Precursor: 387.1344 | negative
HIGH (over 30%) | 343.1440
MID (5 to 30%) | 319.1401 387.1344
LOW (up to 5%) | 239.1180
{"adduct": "[M-H]-", "candidate_formulas": "C13H18F2N8O4 (-0.6 ppm), C23H20N2O4 (-1.6 ppm), C12H22F2N4O8 (+2.9 ppm), C23H23ClF2O (+2.9 ppm); 64 CHNOPSFCl formulas within 5 ppm", "formula": "C23H20N2O4", "fragments": "343.1440 C22H19N2O2-, 239.1180 C15H15N2O-", "groups": "carboxylic acid; amide; benzene ring", "smiles": "O=C(CCc1ccccc1)Nc1cccc(NC(=O)c2ccccc2C(=O)O)c1", "instrument": "Orbitrap ID-X", "collision_energy": "20% (normalized)"}
